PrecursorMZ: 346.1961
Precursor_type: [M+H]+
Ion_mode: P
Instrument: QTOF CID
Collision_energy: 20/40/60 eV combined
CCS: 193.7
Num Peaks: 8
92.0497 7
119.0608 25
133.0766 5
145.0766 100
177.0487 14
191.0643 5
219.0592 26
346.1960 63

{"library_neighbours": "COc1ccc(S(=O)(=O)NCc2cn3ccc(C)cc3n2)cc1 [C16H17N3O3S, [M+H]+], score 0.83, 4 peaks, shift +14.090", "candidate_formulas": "C19H27N3OS (+3.9 ppm), C16H25F2N3O3 (+7.0 ppm), C18H26F3NO2 (-7.9 ppm), C11H26F3N7S (-9.9 ppm); 35 CHNOPSFCl formulas within 10 ppm", "formula": "C19H27N3OS", "smiles": "Cc1ccc2nc(CSCC(=O)NC3CCC(C)(C)CC3)cn2c1"}
